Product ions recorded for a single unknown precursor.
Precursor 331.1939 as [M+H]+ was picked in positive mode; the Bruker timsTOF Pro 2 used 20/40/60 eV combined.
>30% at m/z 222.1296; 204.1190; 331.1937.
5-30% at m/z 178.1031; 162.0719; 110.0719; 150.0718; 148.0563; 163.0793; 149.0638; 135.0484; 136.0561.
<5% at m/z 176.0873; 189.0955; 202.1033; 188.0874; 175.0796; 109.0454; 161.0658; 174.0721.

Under [M+H]+, neutral M equals 331.1939 - 1.0073 = 330.1866 Da.
Candidates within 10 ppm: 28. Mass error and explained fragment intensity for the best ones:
C17H30O4S +0.4 ppm, 85%
C18H23FN4O +3.1 ppm, 99%
C8H21F3N10O +4.3 ppm, 87%
C10H27FN6O3S +5.1 ppm, 71%
Consensus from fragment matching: C18H23FN4O (+3.1 ppm error, RDBE 9).
Breaking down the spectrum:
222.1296 C13H17FNO+, loss of C5H7N3
204.1190 C13H15FN+, loss of C5H9N3O
178.1031 C11H13FN+, loss of C7H11N3O
163.0793 C10H10FN+, loss of C8H14N3O
162.0719 C10H9FN+, loss of C8H15N3O
150.0718 C9H9FN+, loss of C9H15N3O
149.0638 C9H8FN+, loss of C9H16N3O
148.0563 C9H7FN+, loss of C9H17N3O
135.0484 C8H6FN+, loss of C10H18N3O
Explained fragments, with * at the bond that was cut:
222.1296 *C(C)c1cc(F)ccc1N1CCC(O)CC1
204.1190 *C1CCN(c2ccc(F)cc2C(*)C)CC1
178.1031 *c1cc(F)ccc1N1CCC(*)CC1
135.0484 *NC(C)c1cc(F)ccc1*
Structure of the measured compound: 1-(4-fluoro-2-{1-[(2-methylpyrimidin-4-yl)amino]ethyl}phenyl)piperidin-4-ol, C18H23FN4O, Cc1nccc(NC(C)c2cc(F)ccc2N2CCC(O)CC2)n1.
No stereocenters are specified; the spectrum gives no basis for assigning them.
